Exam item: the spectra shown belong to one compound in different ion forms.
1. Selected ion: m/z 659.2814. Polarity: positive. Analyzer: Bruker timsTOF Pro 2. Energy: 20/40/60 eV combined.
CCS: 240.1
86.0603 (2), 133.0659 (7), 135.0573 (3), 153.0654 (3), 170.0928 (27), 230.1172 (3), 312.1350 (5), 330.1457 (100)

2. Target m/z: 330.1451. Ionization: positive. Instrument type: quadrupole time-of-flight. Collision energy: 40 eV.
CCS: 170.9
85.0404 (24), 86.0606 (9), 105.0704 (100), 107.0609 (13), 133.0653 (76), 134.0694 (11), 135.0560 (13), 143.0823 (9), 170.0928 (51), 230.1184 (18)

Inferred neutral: 329.1371 from 659.2814 as [2M+H]+, 329.1378 from 330.1451 as [M+H]+
- Neutral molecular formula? C17H19N3O4
- Fragmentation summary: from the [2M+H]+ precursor, 330.1457 C17H20N3O4+, 312.1350 C17H18N3O3+, 170.0928 C7H12N3O2+, 133.0659 C9H9O+
- Compound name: 2-(1,3-dihydro-2-benzofuran-5-yl)-N-[(3S,4S)-4-(1H-pyrazol-4-yloxy)oxolan-3-yl]acetamide
- Report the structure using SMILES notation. O=C(Cc1ccc2c(c1)COC2)NC1COCC1Oc1cn[nH]c1
